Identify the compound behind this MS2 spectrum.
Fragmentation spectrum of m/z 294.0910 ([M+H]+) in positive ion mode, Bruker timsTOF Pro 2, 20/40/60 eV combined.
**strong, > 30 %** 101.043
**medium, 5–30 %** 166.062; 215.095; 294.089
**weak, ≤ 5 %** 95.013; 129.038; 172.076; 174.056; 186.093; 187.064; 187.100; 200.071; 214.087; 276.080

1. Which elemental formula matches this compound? C13H15N3O3S
2. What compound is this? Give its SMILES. O=C(NCc1noc(-c2ccco2)n1)C1CCCSC1
